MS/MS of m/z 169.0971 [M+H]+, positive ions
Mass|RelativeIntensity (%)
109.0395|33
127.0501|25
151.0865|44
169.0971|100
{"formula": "C8H12N2O2", "fragments": "151.0865 C8H11N2O+, 127.0501 C5H7N2O2+, 109.0395 C5H5N2O+", "rdbe": "4", "groups": "carboxylic acid, pyrazole", "smiles": "Cc1cc(C(=O)O)nn1C(C)C", "instrument": "Orbitrap ID-X", "collision_energy": "NCE 20%"}
